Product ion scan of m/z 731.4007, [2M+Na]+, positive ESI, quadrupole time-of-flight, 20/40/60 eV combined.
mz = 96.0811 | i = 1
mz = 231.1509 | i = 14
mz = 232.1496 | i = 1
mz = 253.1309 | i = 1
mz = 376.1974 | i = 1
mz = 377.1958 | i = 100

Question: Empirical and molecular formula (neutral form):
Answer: C20H26N4O2
Question: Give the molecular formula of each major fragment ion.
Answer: 377.1958 C20H26N4NaO2+, 231.1509 C14H19N2O+
Question: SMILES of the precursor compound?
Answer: CN(C(=O)CN1CCCCC1c1nnc(C2CCC2)o1)c1ccccc1
